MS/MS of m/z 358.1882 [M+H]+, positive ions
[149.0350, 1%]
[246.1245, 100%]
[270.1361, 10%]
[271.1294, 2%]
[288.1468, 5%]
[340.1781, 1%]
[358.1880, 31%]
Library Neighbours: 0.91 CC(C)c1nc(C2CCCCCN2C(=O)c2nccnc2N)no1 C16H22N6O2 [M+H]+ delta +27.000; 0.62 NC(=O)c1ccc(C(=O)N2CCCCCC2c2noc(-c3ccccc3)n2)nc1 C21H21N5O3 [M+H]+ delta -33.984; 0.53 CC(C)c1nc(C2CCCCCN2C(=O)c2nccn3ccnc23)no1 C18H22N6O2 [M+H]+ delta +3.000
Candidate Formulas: C18H23N5O3 (+2.3 ppm), C16H20FN9 (-4.6 ppm), C17H27NO7 (+6.1 ppm), C15H29F2NO4S (+6.7 ppm); 44 CHNOPSFCl formulas within 10 ppm
Formula: C18H23N5O3
Precursor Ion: C18H24N5O3+
Fragments: 288.1468 C14H18N5O2+; 270.1361 C14H16N5O+; 246.1245 C13H16N3O2+
Smiles: CC(C)c1nc(C2CCCCCN2C(=O)c2ccc(C(N)=O)cn2)no1
Instrument: Bruker timsTOF Pro 2
Collision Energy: 20 eV
Ccs: 188.0
